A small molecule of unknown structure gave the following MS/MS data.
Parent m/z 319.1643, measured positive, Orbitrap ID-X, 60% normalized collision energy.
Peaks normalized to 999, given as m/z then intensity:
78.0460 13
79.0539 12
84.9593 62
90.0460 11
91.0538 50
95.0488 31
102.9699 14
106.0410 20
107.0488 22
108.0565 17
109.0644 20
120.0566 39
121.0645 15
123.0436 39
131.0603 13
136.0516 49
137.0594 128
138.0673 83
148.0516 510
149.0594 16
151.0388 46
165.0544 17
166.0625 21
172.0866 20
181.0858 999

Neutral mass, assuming [M+H]+: 319.1643 - 1.0073 = 318.1570 Da.
My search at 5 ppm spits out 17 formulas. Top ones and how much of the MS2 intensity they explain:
C11H23N6O3P +0.3 ppm, 95%
C10H19FN8O3 +1.9 ppm, 95%
C17H22N2O4 -2.9 ppm, 96%
Tied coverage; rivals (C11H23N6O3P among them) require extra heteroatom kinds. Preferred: C17H22N2O4, -2.9 ppm, RDBE 8.
Interpretation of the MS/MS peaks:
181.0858 C10H13O3+, loss of C7H10N2O
148.0516 C9H8O2+, loss of C8H15N2O2
138.0673 C8H10O2+, loss of C9H13N2O2
137.0594 C8H9O2+, loss of C9H14N2O2
91.0538 C7H7+, loss of C10H16N2O4; benzyl/tropylium
Fragments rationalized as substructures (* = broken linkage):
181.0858 *Cc1cc(OC)c(OC)c(OC)c1
Matched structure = 2-(2-pyridinyloxy)-N-(3,4,5-trimethoxybenzyl)ethanamine, C17H22N2O4, COc1cc(CNCCOc2ccccn2)cc(OC)c1OC
